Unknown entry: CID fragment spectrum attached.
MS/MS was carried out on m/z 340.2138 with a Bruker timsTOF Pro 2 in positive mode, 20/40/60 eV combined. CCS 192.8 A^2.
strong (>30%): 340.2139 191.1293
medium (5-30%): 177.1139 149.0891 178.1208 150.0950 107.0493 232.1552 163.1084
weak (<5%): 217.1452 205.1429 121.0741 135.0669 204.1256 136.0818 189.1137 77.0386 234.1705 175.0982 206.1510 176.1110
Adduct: [M+H]+
Precursor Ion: C19H26N5O+
Formula: C19H25N5O
Rdbe: 10
Groups: phenol, tertiary amine, aniline nitrogen, benzene ring, piperazine, pyrrolidine, pyrimidine
Smiles: Oc1cccc(CN2CCN(c3cc(N4CCCC4)ncn3)CC2)c1
Name: 3-({4-[6-(pyrrolidin-1-yl)pyrimidin-4-yl]piperazin-1-yl}methyl)phenol
